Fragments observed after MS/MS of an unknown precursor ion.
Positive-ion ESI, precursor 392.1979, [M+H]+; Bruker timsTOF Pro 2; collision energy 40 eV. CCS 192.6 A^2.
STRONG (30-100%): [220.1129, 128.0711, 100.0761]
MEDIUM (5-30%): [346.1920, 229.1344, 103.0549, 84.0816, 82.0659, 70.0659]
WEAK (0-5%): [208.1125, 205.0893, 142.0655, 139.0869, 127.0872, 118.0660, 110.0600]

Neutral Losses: CH2O2 (formic acid (or H2O + CO)) to 346.1920
Formula: C23H25N3O3
Smiles: O=C(CN1CCCC1C(=O)O)NCC(c1ccccc1)c1c[nH]c2ccccc12
